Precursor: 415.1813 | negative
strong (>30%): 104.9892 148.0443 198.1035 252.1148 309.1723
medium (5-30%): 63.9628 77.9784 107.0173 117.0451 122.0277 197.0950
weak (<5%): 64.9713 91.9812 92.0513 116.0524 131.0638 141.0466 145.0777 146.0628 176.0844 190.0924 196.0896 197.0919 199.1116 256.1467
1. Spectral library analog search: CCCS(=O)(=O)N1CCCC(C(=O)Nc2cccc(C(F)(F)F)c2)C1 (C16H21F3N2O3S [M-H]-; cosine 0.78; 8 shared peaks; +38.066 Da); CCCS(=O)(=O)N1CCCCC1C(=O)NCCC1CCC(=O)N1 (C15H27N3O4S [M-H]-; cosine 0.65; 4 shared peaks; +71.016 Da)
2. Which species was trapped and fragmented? [M-H]-
3. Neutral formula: C21H28N4O3S
4. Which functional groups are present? amide, sulfonamide, benzene ring, piperidine, pyrazole
5. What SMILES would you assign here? CCCS(=O)(=O)N1CCCC(C(=O)Nc2c3c(nn2-c2ccccc2)CCC3)C1
6. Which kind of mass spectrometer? Bruker timsTOF Pro 2
7. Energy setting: 60 eV
8. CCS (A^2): 195.3
